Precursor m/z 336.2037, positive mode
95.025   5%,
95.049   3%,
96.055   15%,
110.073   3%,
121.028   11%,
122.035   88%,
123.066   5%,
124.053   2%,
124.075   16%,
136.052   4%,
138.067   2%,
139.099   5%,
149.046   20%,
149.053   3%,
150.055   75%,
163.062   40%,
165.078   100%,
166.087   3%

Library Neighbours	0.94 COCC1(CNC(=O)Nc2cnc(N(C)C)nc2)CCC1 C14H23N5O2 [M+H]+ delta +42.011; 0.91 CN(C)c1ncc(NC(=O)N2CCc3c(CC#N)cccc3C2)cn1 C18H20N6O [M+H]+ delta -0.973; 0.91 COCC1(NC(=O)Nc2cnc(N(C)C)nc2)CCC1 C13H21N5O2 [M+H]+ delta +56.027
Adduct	[M+H]+
Candidate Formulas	C16H25N5O3 (+2.0 ppm), C15H29NO7 (+6.0 ppm), C16H25F4N3 (-6.1 ppm); 18 CHNOPSFCl formulas within 10 ppm
Formula	C16H25N5O3
Smiles	CC(NC(=O)Nc1cnc(N(C)C)nc1)C1CC(C(=O)O)C1(C)C
Instrument	Bruker timsTOF Pro 2
Collision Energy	60 eV
Ccs	187.1
